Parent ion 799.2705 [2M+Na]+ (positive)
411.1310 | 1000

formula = C18H20F4N2O3
instrument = Bruker timsTOF Pro 2
collision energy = 20/40/60 eV combined
ccs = 260.8
